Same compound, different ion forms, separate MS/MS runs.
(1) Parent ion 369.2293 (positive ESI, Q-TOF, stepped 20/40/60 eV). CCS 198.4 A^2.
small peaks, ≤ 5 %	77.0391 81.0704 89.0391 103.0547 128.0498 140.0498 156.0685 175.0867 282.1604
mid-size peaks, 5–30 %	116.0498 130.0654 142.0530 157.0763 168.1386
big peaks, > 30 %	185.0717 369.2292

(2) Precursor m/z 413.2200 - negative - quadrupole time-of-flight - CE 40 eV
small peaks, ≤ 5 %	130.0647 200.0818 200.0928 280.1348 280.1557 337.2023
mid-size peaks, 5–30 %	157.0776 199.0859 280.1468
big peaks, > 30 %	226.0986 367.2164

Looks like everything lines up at 368.2220 from 369.2293 as [M+H]+, 368.2218 from 413.2200 as [M+HCOO]- neutral.
Elemental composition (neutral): C21H28N4O2
Peak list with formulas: from the [M+HCOO]- precursor, 367.2164 C21H27N4O2-, 280.1468 C17H18N3O-, 226.0986 C13H12N3O-, 199.0859 C12H11N2O-, 157.0776 C10H9N2-
SMILES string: Cn1cc(-c2cccc(C(=O)NC3CC(N4CCOCC4)C3(C)C)c2)cn1
